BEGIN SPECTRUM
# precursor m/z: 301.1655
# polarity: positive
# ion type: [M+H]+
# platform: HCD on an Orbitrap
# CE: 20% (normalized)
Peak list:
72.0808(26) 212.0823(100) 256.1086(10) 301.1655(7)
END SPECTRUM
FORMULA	C16H20N4O2
FRAGMENTS	256.1086 C14H14N3O2+, 212.0823 C12H10N3O+, 72.0808 C4H10N+
GROUPS	ester; tertiary amine; benzene ring; imidazole; pyrazole
SMILES	Cc1nn2c3ccccc3n(C)c2c1C(=O)OCCN(C)C
